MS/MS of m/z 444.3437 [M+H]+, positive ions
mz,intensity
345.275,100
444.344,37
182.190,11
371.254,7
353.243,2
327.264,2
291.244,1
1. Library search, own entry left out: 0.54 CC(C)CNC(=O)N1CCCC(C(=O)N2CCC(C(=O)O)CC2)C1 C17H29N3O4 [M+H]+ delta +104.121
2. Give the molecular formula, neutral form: C23H45N3O5
3. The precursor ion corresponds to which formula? C23H46N3O5+
4. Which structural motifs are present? alcohol, tertiary amine, urea, piperidine
5. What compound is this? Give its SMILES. CC(C)(C)NC(=O)N(CCCCCCN1CC(O)C(O)C(O)C1CO)C1CCCCC1
6. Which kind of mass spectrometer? Orbitrap ID-X
7. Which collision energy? NCE 20%
